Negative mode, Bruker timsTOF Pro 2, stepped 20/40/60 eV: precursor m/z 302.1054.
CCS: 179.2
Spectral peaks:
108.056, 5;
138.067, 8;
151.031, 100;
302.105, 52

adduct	[M-H]-
neutral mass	303.1132
formula	C14H14FN5O2
fragments	151.031 C7H4FN2O-; 138.067 C6H8N3O-; 108.056 C5H6N3-
name	5-fluoro-N-{[(2S,3S)-2-(1H-1,2,4-triazol-5-yl)oxolan-3-yl]methyl}-1,3-benzoxazol-2-amine
smiles	Fc1ccc2oc(NCC3CCOC3c3ncn[nH]3)nc2c1
